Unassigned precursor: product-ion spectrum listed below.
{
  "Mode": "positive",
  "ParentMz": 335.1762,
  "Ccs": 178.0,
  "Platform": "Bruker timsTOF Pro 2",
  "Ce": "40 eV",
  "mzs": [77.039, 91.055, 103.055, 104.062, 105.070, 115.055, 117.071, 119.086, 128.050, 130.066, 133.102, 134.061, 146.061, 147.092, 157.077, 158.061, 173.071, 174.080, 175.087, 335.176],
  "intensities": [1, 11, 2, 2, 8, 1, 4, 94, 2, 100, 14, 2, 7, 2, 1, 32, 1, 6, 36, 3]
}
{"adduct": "[M+H]+", "precursor_ion": "C21H23N2O2+", "formula": "C21H22N2O2", "rdbe": "12", "smiles": "CCc1ccc(CCC(=O)NCc2cc(=O)[nH]c3ccccc23)cc1"}
